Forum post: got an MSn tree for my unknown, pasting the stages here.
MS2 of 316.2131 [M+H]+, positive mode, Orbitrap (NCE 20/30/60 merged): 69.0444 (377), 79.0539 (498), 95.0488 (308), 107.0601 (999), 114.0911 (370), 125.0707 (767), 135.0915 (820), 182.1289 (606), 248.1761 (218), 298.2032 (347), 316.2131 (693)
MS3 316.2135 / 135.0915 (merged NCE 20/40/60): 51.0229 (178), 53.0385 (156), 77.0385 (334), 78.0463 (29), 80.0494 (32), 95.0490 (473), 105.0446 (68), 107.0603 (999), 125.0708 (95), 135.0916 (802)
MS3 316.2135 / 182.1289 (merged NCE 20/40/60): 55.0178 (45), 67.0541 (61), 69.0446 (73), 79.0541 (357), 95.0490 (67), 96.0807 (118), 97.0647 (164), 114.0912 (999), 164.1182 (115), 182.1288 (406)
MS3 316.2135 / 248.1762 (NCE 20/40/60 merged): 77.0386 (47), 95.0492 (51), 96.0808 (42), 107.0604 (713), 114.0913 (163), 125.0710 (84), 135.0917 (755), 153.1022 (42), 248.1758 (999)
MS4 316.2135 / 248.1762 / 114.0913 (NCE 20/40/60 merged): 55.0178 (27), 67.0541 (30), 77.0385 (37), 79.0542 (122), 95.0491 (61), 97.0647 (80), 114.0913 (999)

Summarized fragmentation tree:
C17H26N5O+, minus C9H15N3O gives C8H11N2+
C17H26N5O+, minus C8H10N2 gives C9H16N3O+
C17H26N5O+, minus C3H4N2 gives C14H22N3O+, minus C8H10N2 gives C6H12NO+
FORMULA	C17H25N5O
SMILES	OC1CC(Cn2cccn2)CC1NCc1cc(C2CCC2)[nH]n1
